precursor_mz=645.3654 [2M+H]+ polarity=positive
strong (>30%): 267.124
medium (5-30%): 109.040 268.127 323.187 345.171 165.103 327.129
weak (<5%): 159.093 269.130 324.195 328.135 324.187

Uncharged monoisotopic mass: 322.1794
Elemental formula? C19H22N4O
Write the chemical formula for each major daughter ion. 323.187 C19H23N4O+; 267.124 C15H15N4O+; 109.040 C5H5N2O+
Which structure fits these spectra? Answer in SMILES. C(#N)c1cccc(C2(NC(=O)c3cnn(C(C)(C)C)c3C)CC2)c1
MS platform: Bruker timsTOF Pro 2
Which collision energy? 40 eV
CCS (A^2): 249.7
